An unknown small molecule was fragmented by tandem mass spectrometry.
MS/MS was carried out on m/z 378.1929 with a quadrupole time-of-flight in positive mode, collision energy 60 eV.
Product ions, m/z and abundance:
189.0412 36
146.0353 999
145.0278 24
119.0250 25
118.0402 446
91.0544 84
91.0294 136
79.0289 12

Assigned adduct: [M+H]+. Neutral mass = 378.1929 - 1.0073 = 377.1856 Da.
10 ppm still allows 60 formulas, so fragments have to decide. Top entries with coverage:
C21H23N5O2 +1.2 ppm, 100%
C16H26F3N5S -1.3 ppm, 100%
C18H24FN5O3 -1.8 ppm, 100%
C16H24ClN9 +3.5 ppm, 100%
Fragment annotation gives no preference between C21H23N5O2 and C16H24ClN9; C21H23N5O2 is the formula (+1.2 ppm, RDBE 13).
Subformula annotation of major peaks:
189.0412 C8H5N4O2+, loss of C13H19N
146.0353 C7H4N3O+, loss of C14H20N2O
118.0402 C6H4N3+, loss of C15H20N2O2
91.0544 C7H7+, loss of C14H17N5O2; benzyl/tropylium
Substructure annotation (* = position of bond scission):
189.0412 *C(=O)c1ccnc2c(C(N)=O)cnn12
118.0402 *c1cnn2c(*)ccnc12
91.0544 *Cc1ccccc1
Identified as N7-[(1-benzylcyclopentyl)methyl]pyrazolo[1,5-a]pyrimidine-3,7-dicarboxamide (C21H23N5O2); SMILES: C(NC(=O)c1ccnc2c(C(N)=O)cnn12)C1(Cc2ccccc2)CCCC1
